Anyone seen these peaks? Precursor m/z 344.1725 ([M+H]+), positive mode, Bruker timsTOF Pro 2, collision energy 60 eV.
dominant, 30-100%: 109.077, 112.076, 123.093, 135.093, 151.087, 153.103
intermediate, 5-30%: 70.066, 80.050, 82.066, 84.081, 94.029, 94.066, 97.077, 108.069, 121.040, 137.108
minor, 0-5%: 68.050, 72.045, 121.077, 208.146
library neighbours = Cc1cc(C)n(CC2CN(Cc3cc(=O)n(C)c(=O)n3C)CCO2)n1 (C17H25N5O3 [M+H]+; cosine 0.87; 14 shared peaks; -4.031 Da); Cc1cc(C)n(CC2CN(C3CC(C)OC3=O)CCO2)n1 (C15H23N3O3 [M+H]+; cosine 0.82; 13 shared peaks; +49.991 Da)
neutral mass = 343.1644
formula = C17H21N5O3
fragments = 153.103 C8H13N2O+; 151.087 C8H11N2O+; 135.093 C8H11N2+; 123.093 C7H11N2+; 121.040 C6H5N2O+; 112.076 C6H10NO+; 109.077 C6H9N2+; 94.066 C6H8N+
groups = tertiary amine, morpholine, furan, pyrazole
smiles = Cc1cc(C)n(CC2CN(Cc3nc(-c4ccoc4)no3)CCO2)n1
name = 2-[(3,5-dimethyl-1H-pyrazol-1-yl)methyl]-4-{[3-(furan-3-yl)-1,2,4-oxadiazol-5-yl]methyl}morpholine
